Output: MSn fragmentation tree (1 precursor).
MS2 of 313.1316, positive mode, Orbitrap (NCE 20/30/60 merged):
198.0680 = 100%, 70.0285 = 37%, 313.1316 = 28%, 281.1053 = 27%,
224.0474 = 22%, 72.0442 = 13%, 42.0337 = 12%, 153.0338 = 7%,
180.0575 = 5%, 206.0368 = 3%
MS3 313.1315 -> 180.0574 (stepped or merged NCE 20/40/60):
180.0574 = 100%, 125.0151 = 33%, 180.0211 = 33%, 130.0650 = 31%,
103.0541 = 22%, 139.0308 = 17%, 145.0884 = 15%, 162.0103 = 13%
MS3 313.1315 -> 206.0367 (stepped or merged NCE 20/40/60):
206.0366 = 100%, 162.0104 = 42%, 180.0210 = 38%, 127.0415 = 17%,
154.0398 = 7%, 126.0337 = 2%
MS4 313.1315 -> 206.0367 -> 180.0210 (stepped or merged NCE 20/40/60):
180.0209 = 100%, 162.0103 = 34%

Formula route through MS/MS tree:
C15H22ClN2O3+ -(C5H11NO3)-> C10H11ClN+
C15H22ClN2O3+ -(C4H13NO2)-> C11H9ClNO+ -(C2H2)-> C9H7ClNO+
Adduct	[M+H]+
Formula	C15H21ClN2O3
Smiles	O(C)CC(C)NC(=O)N1CCOC(c2ccc(Cl)cc2)C1
